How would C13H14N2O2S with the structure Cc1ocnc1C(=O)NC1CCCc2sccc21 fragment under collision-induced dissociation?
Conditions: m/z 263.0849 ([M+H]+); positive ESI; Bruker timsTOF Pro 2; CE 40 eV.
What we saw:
mz,intensity,formula
91.055,5,
93.071,2,
97.011,13,C5H5S+
103.055,9,
110.024,11,C5H4NO2+
122.020,3,C7H6S+
135.026,7,C8H7S+
137.042,100,C8H9S+
